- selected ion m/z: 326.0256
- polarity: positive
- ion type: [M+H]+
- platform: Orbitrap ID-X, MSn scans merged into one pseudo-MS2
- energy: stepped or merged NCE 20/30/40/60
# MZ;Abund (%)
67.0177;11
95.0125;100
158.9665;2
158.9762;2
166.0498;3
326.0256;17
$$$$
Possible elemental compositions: C12H6ClF2N5O2 (+1.6 ppm), C14H12ClNO4S (+2.4 ppm), C12H5F6NO3 (+3.0 ppm), C12H14ClF2NOS2 (+3.0 ppm), C18H6F3NS (+3.1 ppm); 44 CHNOPSFCl formulas within 5 ppm. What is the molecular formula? C14H12ClNO4S. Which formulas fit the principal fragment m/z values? 95.0125 C5H3O2+; 67.0177 C4H3O+. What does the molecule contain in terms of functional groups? amide, sulfone, benzene ring, furan, aryl chloride. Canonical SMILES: O=C(c1ccoc1)N1CC(S(=O)(=O)c2ccc(Cl)cc2)C1.
